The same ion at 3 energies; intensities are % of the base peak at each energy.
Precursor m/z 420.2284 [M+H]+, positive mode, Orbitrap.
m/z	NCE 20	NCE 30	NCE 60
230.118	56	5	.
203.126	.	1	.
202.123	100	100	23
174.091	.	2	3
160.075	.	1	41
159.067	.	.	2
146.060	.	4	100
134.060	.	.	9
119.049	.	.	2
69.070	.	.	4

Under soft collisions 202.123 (C13H16NO+) leads; under hard collisions 146.060 (C9H8NO+) leads.
FRAGMENTS	230.118 C14H16NO2+, 202.123 C13H16NO+, 160.075 C10H10NO+, 146.060 C9H8NO+
FORMULA	C25H29N3O3
NAME	EiM08-27871
SMILES	COc1ccc2[nH]cc(CCNC(=O)C(CC(C)C)N3Cc4ccccc4C3=O)c2c1
